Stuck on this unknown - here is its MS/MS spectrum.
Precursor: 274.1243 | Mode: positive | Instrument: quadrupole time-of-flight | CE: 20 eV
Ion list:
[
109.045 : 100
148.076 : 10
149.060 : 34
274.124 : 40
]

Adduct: [M+H]+
Neutral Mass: 273.1165
Precursor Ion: C16H17FNO2+
Fragments: 149.060 C9H9O2+, 148.076 C9H10NO+, 109.045 C7H6F+
Diagnostic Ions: 109.045 = fluorobenzyl
Formula: C16H16FNO2
Rdbe: 9
Groups: amide; alcohol; benzene ring; aryl fluoride
Smiles: Cc1ccc(C(=O)NCc2ccc(F)cc2)cc1CO
Name: N-[(4-fluorophenyl)methyl]-3-(hydroxymethyl)-4-methylbenzamide
